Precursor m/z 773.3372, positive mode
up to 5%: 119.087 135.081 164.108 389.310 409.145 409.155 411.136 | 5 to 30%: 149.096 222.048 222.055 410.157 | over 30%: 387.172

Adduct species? [2M+H]+. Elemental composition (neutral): C24H22N2O3. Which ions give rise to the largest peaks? 387.172 C24H23N2O3+, 222.055 C14H8NO2+, 149.096 C10H13O+, 119.087 C9H11+. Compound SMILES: COc1cc(C)c(NC(=O)c2cccc(Oc3ccc(C#N)cc3)c2)c(C)c1C. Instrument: Bruker timsTOF Pro 2. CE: 60 eV. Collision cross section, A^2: 263.3.
